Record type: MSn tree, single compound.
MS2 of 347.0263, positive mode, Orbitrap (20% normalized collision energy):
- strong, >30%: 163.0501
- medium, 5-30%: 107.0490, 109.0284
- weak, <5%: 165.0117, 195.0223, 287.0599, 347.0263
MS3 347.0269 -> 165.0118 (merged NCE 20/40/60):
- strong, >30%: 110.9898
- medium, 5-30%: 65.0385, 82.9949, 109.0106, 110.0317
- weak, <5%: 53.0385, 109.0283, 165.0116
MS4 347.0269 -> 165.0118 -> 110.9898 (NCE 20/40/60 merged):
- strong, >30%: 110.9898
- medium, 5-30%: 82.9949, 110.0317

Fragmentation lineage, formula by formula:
C14H11N4O3S2+ -(C7H6N2O2S)-> C7H5N2OS+ -(C2H2N2)-> C5H3OS+
Adduct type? [M+H]+
What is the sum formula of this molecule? C14H10N4O3S2
Putative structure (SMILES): Cc1ccc(-c2nnc(CSc3nnc(-c4cccs4)o3)o2)o1
